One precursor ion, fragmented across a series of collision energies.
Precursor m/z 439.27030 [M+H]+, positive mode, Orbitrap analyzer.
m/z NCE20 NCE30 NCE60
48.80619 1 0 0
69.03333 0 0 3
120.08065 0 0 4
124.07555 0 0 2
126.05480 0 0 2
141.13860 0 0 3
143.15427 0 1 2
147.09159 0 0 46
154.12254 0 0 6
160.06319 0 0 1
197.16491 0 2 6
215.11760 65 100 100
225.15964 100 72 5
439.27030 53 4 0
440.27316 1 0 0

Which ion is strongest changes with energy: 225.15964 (C12H21N2O2+) at the low end, 215.11760 (C13H15N2O+) at the high end.
{"formula": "C25H34N4O3", "name": "4-(4-BUTYLPIPERAZINE-1-CARBONYL)-1-(1-CYCLOPROPANECARBONYL-2,3-DIHYDRO-1H-INDOL-5-YL)PYRROLIDIN-2-ONE", "smiles": "CCCCN1CCN(C(=O)C2CC(=O)N(c3ccc4c(c3)CCN4C(=O)C3CC3)C2)CC1"}
